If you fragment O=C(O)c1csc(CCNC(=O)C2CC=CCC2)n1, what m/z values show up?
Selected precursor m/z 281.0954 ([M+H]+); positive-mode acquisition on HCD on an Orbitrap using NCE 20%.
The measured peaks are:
mz,intensity,formula
81.070,122,C6H9+
126.091,117,C7H12NO+
156.011,999,C6H6NO2S+
173.038,234,C6H9N2O2S+
263.085,107,C13H15N2O2S+
281.095,122,C13H17N2O3S+
